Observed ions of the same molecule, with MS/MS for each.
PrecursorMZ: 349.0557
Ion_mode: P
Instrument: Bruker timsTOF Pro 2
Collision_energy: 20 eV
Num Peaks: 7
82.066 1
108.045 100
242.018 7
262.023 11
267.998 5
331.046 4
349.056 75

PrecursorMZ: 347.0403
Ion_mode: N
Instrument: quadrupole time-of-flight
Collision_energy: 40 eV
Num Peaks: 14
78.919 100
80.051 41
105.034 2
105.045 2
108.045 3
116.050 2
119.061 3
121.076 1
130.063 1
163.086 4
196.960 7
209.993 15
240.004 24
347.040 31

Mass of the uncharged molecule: 348.0484 from 349.0557 as [M+H]+, 348.0476 from 347.0403 as [M-H]-.
So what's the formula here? C16H17BrN2O2
What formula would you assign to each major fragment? from the [M-H]- precursor, 240.004 C10H11BrNO-, 209.993 C9H9BrN-, 196.960 C8H6BrO-, 80.051 C5H6N-, 78.919 Br-
Identity: 2-(3-bromophenyl)-4-(2-methyl-1H-pyrrole-3-carbonyl)morpholine
Structure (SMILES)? Cc1[nH]ccc1C(=O)N1CCOC(c2cccc(Br)c2)C1
